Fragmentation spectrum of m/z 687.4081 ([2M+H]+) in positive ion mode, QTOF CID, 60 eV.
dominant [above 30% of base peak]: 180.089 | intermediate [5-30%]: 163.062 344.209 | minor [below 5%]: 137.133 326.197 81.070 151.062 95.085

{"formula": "C18H25N5O2", "fragments": "344.209 C18H26N5O2+, 180.089 C7H10N5O+, 163.062 C7H7N4O+", "groups": "amide", "smiles": "O=C(NCCc1nnc2c(=O)[nH]ccn12)C1CCC2CCCCC2C1"}
